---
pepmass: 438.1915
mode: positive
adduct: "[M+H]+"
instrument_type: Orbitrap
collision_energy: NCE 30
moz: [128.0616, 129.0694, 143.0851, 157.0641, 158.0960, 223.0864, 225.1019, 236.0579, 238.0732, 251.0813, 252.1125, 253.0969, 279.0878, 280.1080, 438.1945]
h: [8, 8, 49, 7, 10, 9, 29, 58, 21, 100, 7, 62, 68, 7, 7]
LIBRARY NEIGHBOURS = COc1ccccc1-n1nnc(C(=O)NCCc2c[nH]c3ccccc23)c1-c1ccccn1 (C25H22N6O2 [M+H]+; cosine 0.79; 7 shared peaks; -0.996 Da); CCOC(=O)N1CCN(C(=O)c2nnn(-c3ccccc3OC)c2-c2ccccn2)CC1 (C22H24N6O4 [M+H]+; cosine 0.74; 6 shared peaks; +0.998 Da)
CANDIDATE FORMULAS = C18H32F5NOS2 (-0.7 ppm), C26H23N5O2 (-2.2 ppm), C14H30ClF2N5O6 (-2.4 ppm), C15H33FNO10P (+3.7 ppm); 81 CHNOPSFCl formulas within 5 ppm
FORMULA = C26H23N5O2
GROUPS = amide; methoxy; benzene ring; pyridine
SMILES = COc1ccccc1-n1nnc(C(=O)N2CC=C(c3ccccc3)CC2)c1-c1ccccn1
